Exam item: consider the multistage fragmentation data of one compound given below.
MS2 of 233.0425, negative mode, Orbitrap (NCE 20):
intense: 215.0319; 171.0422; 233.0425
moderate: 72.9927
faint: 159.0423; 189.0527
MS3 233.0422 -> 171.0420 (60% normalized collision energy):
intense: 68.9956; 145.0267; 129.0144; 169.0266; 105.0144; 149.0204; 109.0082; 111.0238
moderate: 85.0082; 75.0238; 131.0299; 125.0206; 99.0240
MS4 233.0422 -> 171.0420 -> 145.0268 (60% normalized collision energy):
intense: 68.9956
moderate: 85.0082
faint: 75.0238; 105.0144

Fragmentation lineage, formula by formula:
C10H8F3O3- -(CH2O3)-> C9H6F3- -(C2H2)-> C7H4F3-
Ion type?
[M-H]-
Chemical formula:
C10H9F3O3
Structure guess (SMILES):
C(F)(F)(F)c1cccc(CC(O)C(=O)O)c1
